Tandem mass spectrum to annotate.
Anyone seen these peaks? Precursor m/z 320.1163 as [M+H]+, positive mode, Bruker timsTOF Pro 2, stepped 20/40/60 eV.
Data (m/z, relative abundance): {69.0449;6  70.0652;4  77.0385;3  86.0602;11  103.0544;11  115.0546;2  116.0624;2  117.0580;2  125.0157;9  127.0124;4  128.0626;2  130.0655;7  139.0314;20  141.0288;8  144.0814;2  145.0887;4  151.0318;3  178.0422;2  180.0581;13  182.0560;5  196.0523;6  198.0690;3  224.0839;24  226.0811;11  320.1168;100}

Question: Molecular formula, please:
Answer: C16H18ClN3O2
Question: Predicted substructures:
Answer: amide; benzene ring; morpholine; imidazole; aryl chloride
Question: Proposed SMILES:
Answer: CC(C(=O)N1CCOC(c2ccc(Cl)cc2)C1)n1ccnc1
